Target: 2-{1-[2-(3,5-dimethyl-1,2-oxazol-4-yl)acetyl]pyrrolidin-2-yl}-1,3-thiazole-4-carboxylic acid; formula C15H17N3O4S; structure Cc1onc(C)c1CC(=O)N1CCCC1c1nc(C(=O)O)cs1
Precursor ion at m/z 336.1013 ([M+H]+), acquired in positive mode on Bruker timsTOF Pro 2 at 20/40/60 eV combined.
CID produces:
Big peaks, over 30%	336.102 / 70.066 / 199.054 / 318.091 / 164.017 / 111.986
Mid-size peaks, 5 to 30%	110.061 / 182.027
CCS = 167.7
